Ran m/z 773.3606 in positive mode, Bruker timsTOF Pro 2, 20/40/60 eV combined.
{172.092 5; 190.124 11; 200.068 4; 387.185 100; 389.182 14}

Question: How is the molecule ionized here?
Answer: [2M+H]+
Question: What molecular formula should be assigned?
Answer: C20H26N4O2S
Question: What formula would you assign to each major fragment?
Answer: 387.185 C20H27N4O2S+, 172.092 C7H14N3S+
Question: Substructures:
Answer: urea, benzene ring, morpholine
Question: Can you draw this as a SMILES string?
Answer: C1COC2(CCc3ccccc32)CN1C(=O)Nc1nnc(C(CC)CC)s1
